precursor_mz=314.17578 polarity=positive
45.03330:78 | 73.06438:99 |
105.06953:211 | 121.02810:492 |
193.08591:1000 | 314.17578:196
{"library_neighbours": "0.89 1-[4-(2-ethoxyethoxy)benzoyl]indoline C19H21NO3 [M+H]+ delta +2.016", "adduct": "[M+H]+", "neutral_mass": "313.1678", "formula": "C19H23NO3", "smiles": "CCOCCOc1ccc(C(=O)NCCc2ccccc2)cc1", "instrument": "Orbitrap ID-X", "collision_energy": "NCE 30%"}
